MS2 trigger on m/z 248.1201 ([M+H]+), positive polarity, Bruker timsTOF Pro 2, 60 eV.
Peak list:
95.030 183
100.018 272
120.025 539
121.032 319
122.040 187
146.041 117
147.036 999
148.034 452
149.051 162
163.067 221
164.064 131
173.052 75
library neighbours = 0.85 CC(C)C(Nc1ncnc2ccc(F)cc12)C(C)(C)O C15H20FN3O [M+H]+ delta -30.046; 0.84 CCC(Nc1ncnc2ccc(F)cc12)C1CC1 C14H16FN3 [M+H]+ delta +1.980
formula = C13H14FN3O
smiles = COC1(C)CC1Nc1ncnc2ccc(F)cc12
name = rac-6-fluoro-N-[(1R,2S)-2-methoxy-2-methylcyclopropyl]quinazolin-4-amine
